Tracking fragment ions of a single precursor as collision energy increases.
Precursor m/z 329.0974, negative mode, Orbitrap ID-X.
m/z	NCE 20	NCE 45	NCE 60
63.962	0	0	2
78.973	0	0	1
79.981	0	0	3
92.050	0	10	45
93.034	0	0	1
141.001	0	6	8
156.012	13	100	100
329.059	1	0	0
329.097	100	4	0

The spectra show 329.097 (C17H17N2O3S-) as the strongest signal at low energy, with 156.012 (C6H6NO2S-) taking its place at high energy.
ADDUCT	[M-H]-
FRAGMENTS	156.012 C6H6NO2S-, 92.050 C6H6N-
FORMULA	C17H18N2O3S
SMILES	O=C1CC(CNS(=O)(=O)c2ccccc2)CN1c1ccccc1
